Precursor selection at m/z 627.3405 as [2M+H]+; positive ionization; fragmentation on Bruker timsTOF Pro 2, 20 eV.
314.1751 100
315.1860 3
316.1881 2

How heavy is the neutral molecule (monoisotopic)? 313.1678. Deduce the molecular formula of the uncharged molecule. C19H23NO3. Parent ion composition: C38H47N2O6+. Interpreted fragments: 314.1751 C19H24NO3+.
